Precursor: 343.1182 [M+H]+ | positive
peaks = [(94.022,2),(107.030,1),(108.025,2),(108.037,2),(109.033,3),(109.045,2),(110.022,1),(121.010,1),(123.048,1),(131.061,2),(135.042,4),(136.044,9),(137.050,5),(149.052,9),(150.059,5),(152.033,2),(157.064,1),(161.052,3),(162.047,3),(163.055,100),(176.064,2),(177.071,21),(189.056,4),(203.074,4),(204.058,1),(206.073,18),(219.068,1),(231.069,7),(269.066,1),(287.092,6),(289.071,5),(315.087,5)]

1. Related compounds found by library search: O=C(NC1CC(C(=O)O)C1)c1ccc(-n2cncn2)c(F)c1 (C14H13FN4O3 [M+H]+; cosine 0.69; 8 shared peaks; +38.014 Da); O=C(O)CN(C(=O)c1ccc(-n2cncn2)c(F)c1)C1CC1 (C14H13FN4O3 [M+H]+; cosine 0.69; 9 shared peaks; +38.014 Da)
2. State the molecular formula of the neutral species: C15H14F4N4O
3. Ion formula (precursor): C15H15F4N4O+
4. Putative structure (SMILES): c1ncn(-c2ccc(C(=O)N(CC(F)(F)F)C3CCC3)cc2F)n1
5. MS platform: Bruker timsTOF Pro 2
6. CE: 60 eV
7. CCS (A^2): 182.3
